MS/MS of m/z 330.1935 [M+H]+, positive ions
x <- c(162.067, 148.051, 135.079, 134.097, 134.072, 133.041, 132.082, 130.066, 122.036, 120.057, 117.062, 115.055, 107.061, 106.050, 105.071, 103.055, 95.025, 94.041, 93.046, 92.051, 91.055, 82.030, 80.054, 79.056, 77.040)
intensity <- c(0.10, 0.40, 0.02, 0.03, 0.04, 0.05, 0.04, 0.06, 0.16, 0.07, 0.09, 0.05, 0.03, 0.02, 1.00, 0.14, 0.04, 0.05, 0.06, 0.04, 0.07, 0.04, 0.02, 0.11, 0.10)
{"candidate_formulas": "C9H25ClFN9O (+2.3 ppm), C17H23N5O2 (+3.2 ppm), C9H27N7O4S (+5.2 ppm), C12H23F4N5O (+7.1 ppm), C14H29F2NO3S (+7.9 ppm); 25 CHNOPSFCl formulas within 10 ppm", "formula": "C17H23N5O2", "fragments": "162.067 C8H8N3O+, 148.051 C7H6N3O+, 122.036 C5H4N3O+, 120.057 C6H6N3+, 105.071 C8H9+, 103.055 C8H7+, 79.056 C6H7+, 77.040 C6H5+", "groups": "amide; methoxy; secondary amine; benzene ring; pyrazole", "smiles": "COC(CNCC1CNc2c(C(N)=O)cnn2C1)c1ccccc1", "instrument": "Bruker timsTOF Pro 2", "collision_energy": "60 eV", "ccs": "174.3"}
